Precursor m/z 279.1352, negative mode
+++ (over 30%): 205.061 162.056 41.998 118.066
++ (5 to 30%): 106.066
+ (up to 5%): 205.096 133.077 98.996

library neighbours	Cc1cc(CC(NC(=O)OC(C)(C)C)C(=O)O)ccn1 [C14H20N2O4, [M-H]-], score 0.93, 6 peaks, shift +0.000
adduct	[M-H]-
formula	C14H20N2O4
fragments	205.061 C10H9N2O3-; 162.056 C9H8NO2-; 41.998 CNO-
diagnostic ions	41.998 = cyanate
smiles	CC(C)(C)OC(=O)NC(Cc1cccc(N)c1)C(=O)O
instrument	Orbitrap ID-X, MSn scans merged into one pseudo-MS2
collision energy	NCE 15/20/40/60 merged
